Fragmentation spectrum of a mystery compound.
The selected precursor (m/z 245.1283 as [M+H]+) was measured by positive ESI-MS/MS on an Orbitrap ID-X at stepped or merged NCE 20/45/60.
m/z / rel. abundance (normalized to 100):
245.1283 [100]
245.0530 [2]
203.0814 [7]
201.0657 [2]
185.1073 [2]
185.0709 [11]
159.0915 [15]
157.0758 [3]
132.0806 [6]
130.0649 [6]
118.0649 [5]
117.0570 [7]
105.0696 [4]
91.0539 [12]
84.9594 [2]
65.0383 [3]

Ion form [M+H]+; neutral M computed as 245.1283 - 1.0073 = 244.1210.
7 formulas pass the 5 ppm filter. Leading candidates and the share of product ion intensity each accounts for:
C14H16N2O2 -0.6 ppm, 98%
C6H18ClFN6O -1.8 ppm, 44%
C11H20ClF3 +1.9 ppm, 0%
C9H17ClN6 +2.9 ppm, 35%
C7H16N8S -3.4 ppm, 29%
The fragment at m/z 185.1073 argues against C6H18ClFN6O, since only C14H16N2O2 gives a fit, namely C12H13N2+.
Formula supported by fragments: C14H16N2O2, -0.6 ppm, RDBE 8.
Identify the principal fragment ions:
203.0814 C11H11N2O2+, loss of propene (C3H6)
185.0709 C11H9N2O+, loss of C3H8O
159.0915 C10H11N2+, loss of C4H6O2
157.0758 C10H9N2+, loss of C4H8O2
91.0539 C7H7+, loss of C7H10N2O2
Matched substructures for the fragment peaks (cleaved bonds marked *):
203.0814 *c1c(C(=O)O)cnn1-c1ccccc1C
185.0709 *C(=O)c1cnn(-c2ccccc2C)c1*
159.0915 *c1cnn(-c2ccccc2C)c1*
157.0758 *c1cnn(-c2ccccc2C)c1*
We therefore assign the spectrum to Cc1ccccc1-n1ncc(C(=O)O)c1C(C)C, a compound of formula C14H16N2O2.
